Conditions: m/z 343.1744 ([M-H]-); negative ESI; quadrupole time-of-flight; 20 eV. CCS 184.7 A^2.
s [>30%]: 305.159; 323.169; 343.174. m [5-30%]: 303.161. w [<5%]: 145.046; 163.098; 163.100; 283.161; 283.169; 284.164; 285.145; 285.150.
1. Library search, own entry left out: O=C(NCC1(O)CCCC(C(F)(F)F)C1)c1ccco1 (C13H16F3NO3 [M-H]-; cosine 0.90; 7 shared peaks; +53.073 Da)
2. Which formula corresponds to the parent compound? C16H23F3N4O
3. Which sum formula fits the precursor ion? C16H22F3N4O-
4. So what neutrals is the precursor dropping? FH (hydrogen fluoride) to 323.169
5. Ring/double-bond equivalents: 6
6. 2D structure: OC1(CNc2cc(N3CCCC3)ncn2)CCCC(C(F)(F)F)C1
7. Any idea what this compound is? 1-({[6-(pyrrolidin-1-yl)pyrimidin-4-yl]amino}methyl)-3-(trifluoromethyl)cyclohexan-1-ol
